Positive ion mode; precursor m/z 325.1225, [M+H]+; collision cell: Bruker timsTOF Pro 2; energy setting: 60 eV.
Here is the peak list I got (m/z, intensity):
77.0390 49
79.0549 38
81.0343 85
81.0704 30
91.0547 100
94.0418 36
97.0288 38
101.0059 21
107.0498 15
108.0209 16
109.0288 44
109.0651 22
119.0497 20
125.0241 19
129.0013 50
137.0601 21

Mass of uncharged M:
324.1144
Identify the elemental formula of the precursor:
C15H21N2O4S+
Assigned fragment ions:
137.0601 C8H9O2+; 119.0497 C8H7O+; 109.0651 C7H9O+; 91.0547 C7H7+; 77.0390 C6H5+
Propose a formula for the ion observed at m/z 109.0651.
C7H9O+
Anyone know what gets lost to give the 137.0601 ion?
C7H12N2O2S
Which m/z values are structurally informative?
77.0390 = phenyl
Which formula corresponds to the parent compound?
C15H20N2O4S
How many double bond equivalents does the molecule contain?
7
Which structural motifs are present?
benzene ring; pyrazole
Annotated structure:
CCOc1ccc(OCC)c(S(=O)(=O)n2nc(C)cc2C)c1
